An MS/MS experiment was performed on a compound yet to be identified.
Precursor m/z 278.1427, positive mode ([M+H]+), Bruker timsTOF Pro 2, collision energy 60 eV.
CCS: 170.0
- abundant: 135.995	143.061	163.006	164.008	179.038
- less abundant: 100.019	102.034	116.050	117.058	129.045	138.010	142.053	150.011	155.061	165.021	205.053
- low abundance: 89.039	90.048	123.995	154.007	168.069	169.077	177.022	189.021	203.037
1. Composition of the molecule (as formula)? C15H20ClN3
2. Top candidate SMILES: CN(C)C1CCCN(c2ccc(C#N)c(Cl)c2)CC1
